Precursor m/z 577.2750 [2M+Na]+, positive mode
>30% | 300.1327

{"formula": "C14H19N3O3", "precursor_ion": "C28H38N6NaO6+", "instrument": "Bruker timsTOF Pro 2", "collision_energy": "20 eV", "ccs": "227.3"}
